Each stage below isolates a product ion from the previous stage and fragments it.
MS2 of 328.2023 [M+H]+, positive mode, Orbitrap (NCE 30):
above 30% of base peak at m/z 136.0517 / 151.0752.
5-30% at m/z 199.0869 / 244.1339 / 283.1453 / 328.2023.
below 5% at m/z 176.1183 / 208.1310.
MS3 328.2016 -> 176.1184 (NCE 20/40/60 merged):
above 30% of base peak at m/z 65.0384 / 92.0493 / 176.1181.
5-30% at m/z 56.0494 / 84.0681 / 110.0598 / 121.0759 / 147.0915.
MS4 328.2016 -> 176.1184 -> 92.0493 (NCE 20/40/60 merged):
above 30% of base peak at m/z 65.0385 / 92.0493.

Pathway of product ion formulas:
C19H26N3O2+ -(C9H12O2)-> C10H14N3+ -(C4H8N2)-> C6H6N+
Question: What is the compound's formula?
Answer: C19H25N3O2
Question: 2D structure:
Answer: COc1cccc(CN2CCN(Cc3cccnc3)CC2)c1OC
